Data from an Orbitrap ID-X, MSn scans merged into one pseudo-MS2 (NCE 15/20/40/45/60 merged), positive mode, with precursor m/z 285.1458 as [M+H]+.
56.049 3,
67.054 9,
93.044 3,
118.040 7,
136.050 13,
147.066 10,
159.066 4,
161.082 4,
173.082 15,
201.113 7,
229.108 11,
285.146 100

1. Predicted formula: C14H16N6O
2. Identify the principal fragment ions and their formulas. 201.113 C11H13N4+, 173.082 C9H9N4+, 161.082 C8H9N4+, 159.066 C8H7N4+, 147.066 C7H7N4+, 136.050 C6H6N3O+, 118.040 C6H4N3+, 67.054 C5H7+
3. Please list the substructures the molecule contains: piperidine; pyrimidine
4. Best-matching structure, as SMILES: Cc1noc(C2CCCN(c3ncnc4[nH]ccc34)C2)n1
